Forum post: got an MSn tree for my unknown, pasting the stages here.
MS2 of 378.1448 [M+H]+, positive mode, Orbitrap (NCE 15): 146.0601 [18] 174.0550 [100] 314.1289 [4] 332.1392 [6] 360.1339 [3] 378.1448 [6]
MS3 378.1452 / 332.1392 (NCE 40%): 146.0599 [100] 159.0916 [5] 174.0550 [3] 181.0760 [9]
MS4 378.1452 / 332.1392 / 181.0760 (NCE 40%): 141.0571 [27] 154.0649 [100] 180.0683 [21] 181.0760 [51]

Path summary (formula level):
C21H20N3O4+, minus CH2O2 gives C20H18N3O2+, minus C8H9NO2 gives C12H9N2+
- Composition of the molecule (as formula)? C21H19N3O4
- Elucidated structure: C(c1c[nH]c2ccccc12)C(NC(=O)CN1Cc2ccccc2C1=O)C(=O)O
